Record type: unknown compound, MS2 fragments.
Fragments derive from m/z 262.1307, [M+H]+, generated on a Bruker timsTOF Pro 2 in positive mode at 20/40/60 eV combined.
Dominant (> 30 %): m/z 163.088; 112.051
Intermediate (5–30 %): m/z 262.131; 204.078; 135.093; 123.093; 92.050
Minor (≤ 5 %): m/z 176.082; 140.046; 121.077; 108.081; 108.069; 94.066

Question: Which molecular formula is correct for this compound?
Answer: C12H15N5O2
Question: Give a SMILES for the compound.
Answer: Cc1ccc(N(C)C(=O)Cn2ncn(C)c2=O)nc1
Question: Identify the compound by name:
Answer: N-methyl-2-(4-methyl-5-oxo-4,5-dihydro-1H-1,2,4-triazol-1-yl)-N-(5-methylpyridin-2-yl)acetamide
